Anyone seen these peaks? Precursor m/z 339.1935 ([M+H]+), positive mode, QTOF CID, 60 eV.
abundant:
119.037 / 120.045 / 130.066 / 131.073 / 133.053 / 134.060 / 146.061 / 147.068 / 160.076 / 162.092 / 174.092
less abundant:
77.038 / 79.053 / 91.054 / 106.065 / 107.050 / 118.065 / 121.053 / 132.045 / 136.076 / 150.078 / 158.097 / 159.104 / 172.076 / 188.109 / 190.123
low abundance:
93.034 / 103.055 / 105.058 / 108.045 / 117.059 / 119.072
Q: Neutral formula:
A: C18H22N6O
Q: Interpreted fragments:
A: 174.092 C11H12NO+; 160.076 C10H10NO+; 147.068 C7H7N4+
Q: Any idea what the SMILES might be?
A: COc1ccccc1N1CCCC(Nc2ccc3nnc(C)n3n2)C1
